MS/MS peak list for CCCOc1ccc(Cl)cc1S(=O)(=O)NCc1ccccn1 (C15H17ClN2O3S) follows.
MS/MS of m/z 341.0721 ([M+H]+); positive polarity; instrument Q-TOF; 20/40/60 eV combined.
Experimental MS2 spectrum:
strong: 341.073 [C15H18ClN2O3S+], 92.050 [C6H6N+], 109.076 [C6H9N2+] | medium: 171.023, 107.061 [C6H7N2+], 99.000 [C5H4Cl+], 146.967 [C5H4ClOS+], 174.962 [C6H4ClO2S+]
